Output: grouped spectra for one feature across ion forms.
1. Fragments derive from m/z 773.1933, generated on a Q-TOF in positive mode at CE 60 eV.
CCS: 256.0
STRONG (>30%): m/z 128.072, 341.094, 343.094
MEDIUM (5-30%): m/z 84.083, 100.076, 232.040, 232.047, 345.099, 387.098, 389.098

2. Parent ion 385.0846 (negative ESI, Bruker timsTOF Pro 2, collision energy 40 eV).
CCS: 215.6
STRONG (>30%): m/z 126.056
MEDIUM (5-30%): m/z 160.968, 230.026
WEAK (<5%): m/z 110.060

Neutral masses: 386.0930 from 773.1933 as [2M+H]+; 386.0919 from 385.0846 as [M-H]-.
{"formula": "C16H20Cl2N4O3", "fragments": "from the [M-H]- precursor, 230.026 C9H10Cl2N3-; 160.968 C5H3Cl2N2-; 126.056 C6H8NO2-; 110.060 C6H8NO-", "name": "1-{2-[4-(3,5-dichloropyridin-2-yl)piperazin-1-yl]-2-oxoethyl}pyrrolidine-2-carboxylic acid", "smiles": "O=C(O)C1CCCN1CC(=O)N1CCN(c2ncc(Cl)cc2Cl)CC1"}
